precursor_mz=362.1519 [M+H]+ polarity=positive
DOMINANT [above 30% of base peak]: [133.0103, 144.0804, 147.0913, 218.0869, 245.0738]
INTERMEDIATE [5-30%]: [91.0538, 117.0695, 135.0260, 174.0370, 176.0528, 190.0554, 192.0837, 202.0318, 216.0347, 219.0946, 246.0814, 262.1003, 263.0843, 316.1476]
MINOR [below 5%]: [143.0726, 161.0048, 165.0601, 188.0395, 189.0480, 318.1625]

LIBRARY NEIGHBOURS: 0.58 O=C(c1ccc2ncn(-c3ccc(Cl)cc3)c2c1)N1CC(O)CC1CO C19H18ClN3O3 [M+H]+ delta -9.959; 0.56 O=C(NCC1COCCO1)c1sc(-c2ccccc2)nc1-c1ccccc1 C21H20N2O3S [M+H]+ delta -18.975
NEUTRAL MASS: 361.1460
CANDIDATE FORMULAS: C12H24N7O2PS (-1.0 ppm), C17H25ClFNO4 (-2.7 ppm), C18H23N3O3S (-3.8 ppm); 38 CHNOPSFCl formulas within 5 ppm
FORMULA: C18H23N3O3S
INSTRUMENT: Orbitrap ID-X
COLLISION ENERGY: NCE 60
